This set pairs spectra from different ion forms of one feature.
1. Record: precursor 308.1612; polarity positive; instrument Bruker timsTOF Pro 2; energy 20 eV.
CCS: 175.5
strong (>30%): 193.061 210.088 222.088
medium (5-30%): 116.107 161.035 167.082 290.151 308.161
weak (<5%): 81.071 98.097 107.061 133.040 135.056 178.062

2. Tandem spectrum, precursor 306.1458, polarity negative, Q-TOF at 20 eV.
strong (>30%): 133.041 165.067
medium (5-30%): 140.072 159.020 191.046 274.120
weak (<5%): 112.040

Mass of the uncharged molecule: 307.1539 from 308.1612 as [M+H]+, 307.1531 from 306.1458 as [M-H]-.
FORMULA: C15H21N3O4
FRAGMENTS: from the [M-H]- precursor, 191.046 C9H7N2O3-; 165.067 C8H9N2O2-; 159.020 C8H3N2O2-; 140.072 C7H10NO2-; 133.041 C7H5N2O-
NAME: methyl 2-[6-({[2-(1-hydroxycyclobutyl)ethyl]carbamoyl}amino)pyridin-2-yl]acetate
SMILES: COC(=O)Cc1cccc(NC(=O)NCCC2(O)CCC2)n1
